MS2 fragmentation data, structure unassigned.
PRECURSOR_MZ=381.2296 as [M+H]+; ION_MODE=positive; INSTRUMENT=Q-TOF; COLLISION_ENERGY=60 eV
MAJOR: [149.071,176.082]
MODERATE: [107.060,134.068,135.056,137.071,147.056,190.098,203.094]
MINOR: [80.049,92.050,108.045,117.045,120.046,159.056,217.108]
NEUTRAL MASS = 380.2212
FRAGMENTS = 217.108 C11H13N4O+; 203.094 C10H11N4O+; 190.098 C10H12N3O+; 176.082 C9H10N3O+; 149.071 C8H9N2O+; 147.056 C8H7N2O+; 117.045 C7H5N2+; 92.050 C6H6N+
FORMULA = C22H28N4O2
SMILES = c1(OC2CCN(Cc3nc(N)c4c(C)c(C)oc4n3)CC2)cc(C)ccc1C
